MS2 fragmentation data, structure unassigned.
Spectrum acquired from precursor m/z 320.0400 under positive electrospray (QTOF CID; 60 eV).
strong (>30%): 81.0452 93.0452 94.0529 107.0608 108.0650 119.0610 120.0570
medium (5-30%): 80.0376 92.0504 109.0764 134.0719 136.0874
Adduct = [M+H]+
Neutral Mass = 319.0320
Formula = C14H14BrN3O
Rdbe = 9
Smiles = Brc1ccc2c(c1)CN(Cc1ncccn1)CCO2
